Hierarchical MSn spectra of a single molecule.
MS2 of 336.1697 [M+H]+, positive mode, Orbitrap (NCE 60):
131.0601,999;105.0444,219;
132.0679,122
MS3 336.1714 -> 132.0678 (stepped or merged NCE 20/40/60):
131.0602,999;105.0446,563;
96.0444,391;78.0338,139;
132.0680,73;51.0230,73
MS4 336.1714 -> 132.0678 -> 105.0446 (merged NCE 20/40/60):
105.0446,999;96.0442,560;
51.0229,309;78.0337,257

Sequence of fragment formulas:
C20H22N3O2+ -(C12H14NO2)-> C8H8N2+ -(C2H3)-> C6H5N2+
{"formula": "C20H21N3O2", "smiles": "C1CCCC1C(=O)Nc1cccc(OCc2cn3ccccc3n2)c1"}
